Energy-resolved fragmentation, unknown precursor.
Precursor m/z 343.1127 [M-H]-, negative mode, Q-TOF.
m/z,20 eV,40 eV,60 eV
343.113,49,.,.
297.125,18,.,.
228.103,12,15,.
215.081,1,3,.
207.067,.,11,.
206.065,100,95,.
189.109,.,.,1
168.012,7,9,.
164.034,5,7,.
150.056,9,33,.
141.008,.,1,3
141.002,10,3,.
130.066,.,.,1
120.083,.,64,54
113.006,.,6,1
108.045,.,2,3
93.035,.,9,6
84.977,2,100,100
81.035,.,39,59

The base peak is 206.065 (C11H12NOS-) when the collision energy is low and 84.977 (C3HOS-) when it is high.
1. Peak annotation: 297.125 C17H17N2O3-; 206.065 C11H12NOS-; 150.056 C8H8NO2-; 120.083 C8H10N-; 84.977 C3HOS-; 81.035 C5H5O-
2. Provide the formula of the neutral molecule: C18H20N2O3S
3. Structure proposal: C1SCC(C(=O)Nc2ccc(C)cc2C)N1C(=O)c1ccc(C)o1
